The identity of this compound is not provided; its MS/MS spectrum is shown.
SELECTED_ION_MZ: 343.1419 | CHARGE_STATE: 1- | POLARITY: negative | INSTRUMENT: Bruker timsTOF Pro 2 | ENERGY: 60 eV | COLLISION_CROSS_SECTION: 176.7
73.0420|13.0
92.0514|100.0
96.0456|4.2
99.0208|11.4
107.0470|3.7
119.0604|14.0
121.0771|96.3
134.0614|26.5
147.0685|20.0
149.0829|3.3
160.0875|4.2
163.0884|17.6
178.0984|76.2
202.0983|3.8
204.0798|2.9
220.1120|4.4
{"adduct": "[M-H]-", "formula": "C17H20N4O4", "smiles": "CC(=O)Nc1cccc(CNC(=O)CNC(=O)NCc2ccco2)c1"}
